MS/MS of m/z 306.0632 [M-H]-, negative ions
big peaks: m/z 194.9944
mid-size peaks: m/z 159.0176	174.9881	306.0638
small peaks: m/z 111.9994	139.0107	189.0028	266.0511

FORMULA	C12H13ClF3N3O
GROUPS	lactam; pyridine; trifluoromethyl; aryl chloride
SMILES	O=C1CCCC(CNc2ncc(C(F)(F)F)cc2Cl)N1
NAME	(6R)-6-({[3-chloro-5-(trifluoromethyl)pyridin-2-yl]amino}methyl)piperidin-2-one
INSTRUMENT	Bruker timsTOF Pro 2
COLLISION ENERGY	40 eV
CCS	165.4
